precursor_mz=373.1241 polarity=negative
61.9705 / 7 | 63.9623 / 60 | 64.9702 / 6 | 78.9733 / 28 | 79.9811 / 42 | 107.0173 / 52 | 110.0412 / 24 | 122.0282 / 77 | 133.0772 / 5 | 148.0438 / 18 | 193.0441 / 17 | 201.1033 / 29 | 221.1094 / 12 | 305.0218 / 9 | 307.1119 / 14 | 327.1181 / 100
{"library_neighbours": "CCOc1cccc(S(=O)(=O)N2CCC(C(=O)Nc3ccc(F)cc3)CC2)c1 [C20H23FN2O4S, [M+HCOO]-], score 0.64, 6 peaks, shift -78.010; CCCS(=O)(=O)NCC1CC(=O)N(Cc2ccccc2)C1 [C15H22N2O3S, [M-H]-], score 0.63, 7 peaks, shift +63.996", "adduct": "[M+HCOO]-", "neutral_mass": "328.1257", "candidate_formulas": "C15H21FN2O3S (+0.6 ppm), C23H17FO (-1.4 ppm), C11H20N8S2 (+2.0 ppm), C9H22FN6O2PS (+3.8 ppm); 30 CHNOPSFCl formulas within 5 ppm", "formula": "C15H21FN2O3S", "precursor_ion": "C16H22FN2O5S-", "fragments": "327.1181 C15H20FN2O3S-, 122.0282 C3H8NO2S-, 107.0173 C3H7O2S-, 79.9811 H2NO2S-, 63.9623 O2S-", "smiles": "CCCS(=O)(=O)N1CCC(C(=O)Nc2ccccc2F)CC1", "name": "N-(2-fluorophenyl)-1-(propylsulfonyl)-4-piperidinecarboxamide", "instrument": "Orbitrap ID-X, MSn scans merged into one pseudo-MS2", "collision_energy": "stepped or merged NCE 15/20/40/60"}
